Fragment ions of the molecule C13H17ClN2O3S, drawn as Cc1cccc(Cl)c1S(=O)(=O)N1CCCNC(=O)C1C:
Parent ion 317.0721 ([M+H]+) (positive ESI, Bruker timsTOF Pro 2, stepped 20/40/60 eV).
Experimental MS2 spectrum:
strong (>30%): 125.016 [C7H6Cl+] 246.036 [C10H13ClNO2S+] 289.078 [C12H18ClN2O2S+]
medium (5-30%): 85.077 [C4H9N2+] 89.039 [C7H5+] 99.000 188.978 [C7H6ClO2S+]
weak (<5%): 99.092 [C5H11N2+] 141.011 317.072 [C13H18ClN2O3S+]
